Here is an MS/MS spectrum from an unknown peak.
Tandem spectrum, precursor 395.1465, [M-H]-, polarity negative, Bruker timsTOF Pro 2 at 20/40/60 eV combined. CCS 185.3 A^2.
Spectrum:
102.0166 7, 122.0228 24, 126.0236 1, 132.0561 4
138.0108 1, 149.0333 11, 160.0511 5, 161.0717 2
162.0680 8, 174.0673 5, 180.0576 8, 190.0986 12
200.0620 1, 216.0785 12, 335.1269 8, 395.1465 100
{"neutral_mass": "396.1522", "precursor_ion": "C17H18F3N6O2-", "fragments": "335.1269 C17H15N6O2-; 216.0785 C11H10N3O2-; 190.0986 C10H12N3O-; 180.0576 C8H7FN3O-; 174.0673 C9H8N3O-; 160.0511 C8H6N3O-; 149.0333 C5H4F3N2-; 132.0561 C7H6N3-", "formula": "C17H19F3N6O2", "rdbe": "10", "groups": "amide, phenol, pyrazole, pyrimidine, trifluoromethyl", "smiles": "FC(F)(F)c1cnn(C)c1CNC(=O)CCc1c(C)nc2cc(O)nn2c1C"}
